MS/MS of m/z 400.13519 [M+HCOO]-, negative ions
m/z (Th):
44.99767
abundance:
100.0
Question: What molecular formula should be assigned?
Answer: C16H22FN3O3S
Question: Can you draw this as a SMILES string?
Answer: O=C(NC1CCC1)N1CCCN(S(=O)(=O)c2ccc(F)cc2)CC1
Question: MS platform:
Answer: Orbitrap ID-X
Question: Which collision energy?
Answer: NCE 60
